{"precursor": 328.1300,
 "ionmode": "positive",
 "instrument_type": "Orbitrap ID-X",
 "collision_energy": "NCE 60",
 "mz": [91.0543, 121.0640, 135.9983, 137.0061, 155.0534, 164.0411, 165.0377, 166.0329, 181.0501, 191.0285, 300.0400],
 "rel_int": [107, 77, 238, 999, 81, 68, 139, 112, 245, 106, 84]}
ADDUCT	[M+Na]+
FORMULA	C20H19NO2
RDBE	12
GROUPS	ketone, benzene ring, pyridine
SMILES	Cc1ccc2cccc(OCC(=O)c3ccc(C)c(C)c3)c2n1
NAME	1-(3,4-dimethylphenyl)-2-[(2-methyl-8-quinolinyl)oxy]ethanone
